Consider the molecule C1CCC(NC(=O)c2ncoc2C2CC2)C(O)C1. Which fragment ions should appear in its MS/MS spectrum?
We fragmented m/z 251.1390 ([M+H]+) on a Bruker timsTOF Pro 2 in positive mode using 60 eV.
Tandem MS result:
69.0335 36
77.0392 24
78.0348 19
79.0547 57
80.0497 100
81.0704 38
108.0450 87
136.0400 19
Collision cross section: 157.0
